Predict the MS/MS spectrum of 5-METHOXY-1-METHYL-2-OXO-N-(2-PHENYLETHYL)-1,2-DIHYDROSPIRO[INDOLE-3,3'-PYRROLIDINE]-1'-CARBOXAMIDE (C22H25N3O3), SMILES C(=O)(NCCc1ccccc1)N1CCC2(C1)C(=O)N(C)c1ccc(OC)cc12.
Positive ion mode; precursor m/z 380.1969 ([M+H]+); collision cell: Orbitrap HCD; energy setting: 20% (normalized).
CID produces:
[[233.128,1.00] (C13H17N2O2+); [259.108,0.50] (C14H15N2O3+); [380.197,0.35] (C22H26N3O3+); [216.102,0.24] (C13H14NO2+); [277.118,0.15]]
